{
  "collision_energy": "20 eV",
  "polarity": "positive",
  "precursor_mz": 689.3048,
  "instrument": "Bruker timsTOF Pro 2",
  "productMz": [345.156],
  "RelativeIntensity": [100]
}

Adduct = [2M+H]+
Formula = C17H20N4O4
